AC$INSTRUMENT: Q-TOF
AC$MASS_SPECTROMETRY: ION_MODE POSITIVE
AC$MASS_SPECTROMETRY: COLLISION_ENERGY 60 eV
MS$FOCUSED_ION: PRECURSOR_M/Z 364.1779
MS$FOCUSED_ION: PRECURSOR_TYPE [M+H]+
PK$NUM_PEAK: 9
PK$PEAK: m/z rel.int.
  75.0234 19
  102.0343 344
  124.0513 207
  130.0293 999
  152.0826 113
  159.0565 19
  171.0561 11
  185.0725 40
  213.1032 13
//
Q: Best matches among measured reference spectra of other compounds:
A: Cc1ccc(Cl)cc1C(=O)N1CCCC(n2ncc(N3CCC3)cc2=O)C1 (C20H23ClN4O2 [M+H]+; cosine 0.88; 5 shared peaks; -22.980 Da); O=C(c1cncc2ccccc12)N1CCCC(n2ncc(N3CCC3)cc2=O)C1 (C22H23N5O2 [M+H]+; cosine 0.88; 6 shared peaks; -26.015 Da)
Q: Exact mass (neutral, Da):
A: 363.1695
Q: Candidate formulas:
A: C11H28Cl2FN7O (-2.8 ppm), C20H21N5O2 (+3.0 ppm), C14H29ClF3N3S (-4.6 ppm), C25H21N3 (-8.1 ppm); 54 CHNOPSFCl formulas within 10 ppm
Q: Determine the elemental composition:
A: C20H21N5O2
Q: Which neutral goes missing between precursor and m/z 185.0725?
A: C9H13N3O
Q: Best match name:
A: 2-{3-[4-(azetidin-1-yl)-6-oxo-1,6-dihydropyridazin-1-yl]piperidine-1-carbonyl}benzonitrile
Q: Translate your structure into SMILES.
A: C1C(n2ncc(N3CCC3)cc2=O)CCCN1C(=O)c1ccccc1C#N
